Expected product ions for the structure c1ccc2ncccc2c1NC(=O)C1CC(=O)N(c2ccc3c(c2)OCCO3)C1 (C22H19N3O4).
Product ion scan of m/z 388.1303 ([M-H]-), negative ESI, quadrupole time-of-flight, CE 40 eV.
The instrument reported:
# big peaks, over 30%
225.0669 [C13H9N2O2-] / 197.0723 [C12H9N2O-]
# mid-size peaks, 5 to 30%
232.0618 [C12H10NO4-] / 182.0612 [C12H8NO-] / 182.0471 / 181.0771 [C12H9N2-] / 179.0613 [C12H7N2-] / 176.0356 [C9H6NO3-] / 154.0670 [C11H8N-] / 143.0618 [C9H7N2-]
# small peaks, up to 5%
208.0396 [C13H6NO2-] / 204.0666 [C11H10NO3-] / 195.0568 [C12H7N2O-] / 181.0540 [C12H7NO-] / 180.0678 [C9H10NO3-] / 153.0583 [C11H7N-]
CCS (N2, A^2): 201.9
